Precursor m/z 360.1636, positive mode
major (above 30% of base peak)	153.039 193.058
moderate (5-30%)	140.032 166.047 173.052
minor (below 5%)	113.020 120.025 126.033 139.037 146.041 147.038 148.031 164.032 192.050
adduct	[M+H]+
candidate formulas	C18H19F2N5O (+1.6 ppm), C15H26ClN5OS (+4.6 ppm), C11H22N9O3P (-5.6 ppm); 62 CHNOPSFCl formulas within 10 ppm
formula	C18H19F2N5O
groups	methoxy, tertiary amine, benzene ring, pyrrolidine, imidazole, pyrazole, aryl fluoride
smiles	c1cn(-c2c(F)cccc2F)nc1CN1CC(OC)CC1c1ncc[nH]1
instrument	Bruker timsTOF Pro 2
collision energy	60 eV
ccs	178.7
